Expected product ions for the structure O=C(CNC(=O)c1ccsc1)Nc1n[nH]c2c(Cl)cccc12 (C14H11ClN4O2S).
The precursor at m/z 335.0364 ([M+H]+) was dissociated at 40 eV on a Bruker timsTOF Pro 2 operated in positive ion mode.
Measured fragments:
strong (>30%): 110.991 [C5H3OS+] 168.033 [C7H7ClN3+]
medium (5-30%): 133.064
weak (<5%): 140.017 [C6H6NOS+]
